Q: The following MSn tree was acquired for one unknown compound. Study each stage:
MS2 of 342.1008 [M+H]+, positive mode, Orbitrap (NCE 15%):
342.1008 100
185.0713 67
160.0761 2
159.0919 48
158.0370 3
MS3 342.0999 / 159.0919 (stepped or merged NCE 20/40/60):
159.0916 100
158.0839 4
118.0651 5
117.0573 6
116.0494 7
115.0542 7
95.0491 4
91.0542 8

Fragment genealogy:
C18H17ClN3O2+, minus C8H6ClNO2 gives C10H11N2+
Question: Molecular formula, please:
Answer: C18H16ClN3O2
Question: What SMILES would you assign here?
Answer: COc1ccc(Cl)cc1NC(=O)Nc1cc(C)nc2ccccc12
